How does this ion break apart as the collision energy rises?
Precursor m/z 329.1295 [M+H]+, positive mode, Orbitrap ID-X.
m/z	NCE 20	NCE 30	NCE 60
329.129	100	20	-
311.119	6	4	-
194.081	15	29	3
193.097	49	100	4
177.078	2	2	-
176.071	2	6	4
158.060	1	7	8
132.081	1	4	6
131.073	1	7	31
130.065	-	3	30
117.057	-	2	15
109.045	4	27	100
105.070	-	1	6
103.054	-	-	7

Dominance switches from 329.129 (C18H18FN2O3+) to 109.045 (C7H6F+) across the collision energy range.
FORMULA	C18H17FN2O3
SMILES	O=C(Cc1ccc(F)cc1)NCc1ccc(C(=O)O)c(C2CC2)n1
